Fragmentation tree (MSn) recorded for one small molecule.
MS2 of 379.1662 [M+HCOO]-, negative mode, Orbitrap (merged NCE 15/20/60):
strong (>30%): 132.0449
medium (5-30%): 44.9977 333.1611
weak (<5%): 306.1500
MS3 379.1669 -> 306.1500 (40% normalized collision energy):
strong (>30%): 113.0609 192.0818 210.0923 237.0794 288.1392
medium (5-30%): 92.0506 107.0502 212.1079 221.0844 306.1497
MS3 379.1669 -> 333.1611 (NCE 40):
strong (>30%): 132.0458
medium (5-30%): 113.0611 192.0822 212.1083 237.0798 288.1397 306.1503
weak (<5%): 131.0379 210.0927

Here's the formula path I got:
C22H23N2O4- -(C2H3NO2)-> C20H20NO2-
C22H23N2O4- -(CH2O2)-> C21H21N2O2-
{"formula": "C21H22N2O2", "smiles": "N#CCc1ccc(OCc2cccc(NC(=O)C3CCCC3)c2)cc1"}
